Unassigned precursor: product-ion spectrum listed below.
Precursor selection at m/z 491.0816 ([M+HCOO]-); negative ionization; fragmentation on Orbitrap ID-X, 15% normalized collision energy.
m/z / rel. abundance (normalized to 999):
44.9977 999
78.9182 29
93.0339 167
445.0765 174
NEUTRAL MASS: 446.0841
PRECURSOR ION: C22H24BrN2O6-
FRAGMENTS: 445.0765 C21H22BrN2O4-; 93.0339 C6H5O-; 44.9977 CHO2-
NEUTRAL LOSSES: CH2O2 (formic acid from the adduct) to 445.0765
DIAGNOSTIC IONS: 78.9182 = bromide
FORMULA: C21H23BrN2O4
RDBE: 11
GROUPS: amide; methoxy; carbamate; benzene ring; piperidine; aryl bromide
SMILES: COc1ccc(Br)c(C(=O)NCC2CCN(C(=O)Oc3ccccc3)CC2)c1
